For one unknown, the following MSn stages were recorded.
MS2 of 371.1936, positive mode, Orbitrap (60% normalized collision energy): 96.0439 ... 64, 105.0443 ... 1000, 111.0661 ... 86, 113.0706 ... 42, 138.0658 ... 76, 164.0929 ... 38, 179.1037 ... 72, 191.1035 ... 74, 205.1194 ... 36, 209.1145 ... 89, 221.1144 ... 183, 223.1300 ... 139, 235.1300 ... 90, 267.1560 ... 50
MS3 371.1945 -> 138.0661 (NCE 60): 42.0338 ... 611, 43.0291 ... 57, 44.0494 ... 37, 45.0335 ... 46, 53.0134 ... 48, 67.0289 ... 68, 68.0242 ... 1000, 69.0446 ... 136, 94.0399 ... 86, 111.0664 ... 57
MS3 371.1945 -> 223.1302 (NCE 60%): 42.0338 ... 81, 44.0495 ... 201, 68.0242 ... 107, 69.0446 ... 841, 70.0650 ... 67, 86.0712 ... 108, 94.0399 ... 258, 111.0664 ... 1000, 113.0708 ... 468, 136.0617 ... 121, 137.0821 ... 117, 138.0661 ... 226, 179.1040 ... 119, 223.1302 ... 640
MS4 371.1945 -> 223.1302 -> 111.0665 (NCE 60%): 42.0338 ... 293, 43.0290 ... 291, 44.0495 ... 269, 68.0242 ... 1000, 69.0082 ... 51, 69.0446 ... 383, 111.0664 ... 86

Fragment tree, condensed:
C17H23N8O2+ -(C8H8N2O)-> C9H15N6O+
ADDUCT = [M+H]+
FORMULA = C17H22N8O2
SMILES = C(=NNc1nc(N2CCOCC2)nc(N2CCOCC2)n1)c1ccccn1
